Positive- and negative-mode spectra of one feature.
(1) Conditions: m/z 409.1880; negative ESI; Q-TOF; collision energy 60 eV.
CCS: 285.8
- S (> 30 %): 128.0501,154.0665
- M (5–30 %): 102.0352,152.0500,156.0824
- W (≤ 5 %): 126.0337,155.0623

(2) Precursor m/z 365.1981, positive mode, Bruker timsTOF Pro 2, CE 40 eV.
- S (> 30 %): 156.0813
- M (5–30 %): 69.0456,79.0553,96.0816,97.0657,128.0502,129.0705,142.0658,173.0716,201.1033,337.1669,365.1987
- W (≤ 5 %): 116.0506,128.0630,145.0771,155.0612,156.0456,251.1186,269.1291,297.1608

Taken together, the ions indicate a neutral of 364.1898 from 409.1880 as [M+HCOO]-; 364.1908 from 365.1981 as [M+H]+.
- Anyone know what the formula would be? C21H24N4O2
- Note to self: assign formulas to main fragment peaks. from the [M+H]+ precursor, 156.0813 C11H10N+, 142.0658 C10H8N+, 129.0705 C10H9+, 128.0502 C9H6N+, 69.0456 C3H5N2+
- Candidate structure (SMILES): N#Cc1cccc(C2(C(=O)NC3CC(Cn4ccnc4)CC3O)CCC2)c1
- Can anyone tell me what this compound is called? rac-1-(3-cyanophenyl)-N-[(1R,2R)-2-hydroxy-4-[(1H-imidazol-1-yl)methyl]cyclopentyl]cyclobutane-1-carboxamide
